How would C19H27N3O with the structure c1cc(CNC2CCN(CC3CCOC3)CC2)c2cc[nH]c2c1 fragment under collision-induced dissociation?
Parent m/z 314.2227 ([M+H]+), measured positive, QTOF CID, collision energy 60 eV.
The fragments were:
77.0397 ... 8%
98.0971 ... 2%
103.0549 ... 13%
128.0504 ... 3%
130.0659 ... 100%
